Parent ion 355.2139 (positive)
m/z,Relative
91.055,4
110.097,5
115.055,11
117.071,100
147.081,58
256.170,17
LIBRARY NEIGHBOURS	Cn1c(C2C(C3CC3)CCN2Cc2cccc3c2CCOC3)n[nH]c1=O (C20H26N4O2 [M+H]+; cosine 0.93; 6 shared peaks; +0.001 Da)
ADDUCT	[M+H]+
NEUTRAL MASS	354.2056
FORMULA	C20H26N4O2
FRAGMENTS	256.170 C17H22NO+; 147.081 C10H11O+; 117.071 C9H9+
SMILES	Cn1c(C2C(C3CC3)CCN2Cc2ccc3c(c2)COCC3)n[nH]c1=O
INSTRUMENT	Bruker timsTOF Pro 2
COLLISION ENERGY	40 eV
CCS	185.2
